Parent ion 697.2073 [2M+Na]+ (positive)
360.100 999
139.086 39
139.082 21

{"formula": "C15H19N3O4S", "groups": "amide, sulfonamide, benzene ring", "smiles": "CC(NS(=O)(=O)Cc1cc(-c2ccccc2)no1)C(=O)N(C)C", "instrument": "Bruker timsTOF Pro 2", "collision_energy": "stepped 20/40/60 eV", "ccs": "246.4"}
